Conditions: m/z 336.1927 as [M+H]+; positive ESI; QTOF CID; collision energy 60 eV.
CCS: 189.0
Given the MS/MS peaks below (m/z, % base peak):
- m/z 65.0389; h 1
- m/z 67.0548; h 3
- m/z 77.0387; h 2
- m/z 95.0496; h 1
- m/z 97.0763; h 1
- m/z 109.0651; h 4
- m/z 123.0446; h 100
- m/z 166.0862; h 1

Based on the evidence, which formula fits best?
C17H25N3O4
Report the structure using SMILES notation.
Cc1cc(C)c(C(=O)N2CCN(CC(=O)N3CCOCC3)CC2)o1
Molecule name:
2-[4-(3,5-dimethylfuran-2-carbonyl)piperazin-1-yl]-1-(morpholin-4-yl)ethan-1-one
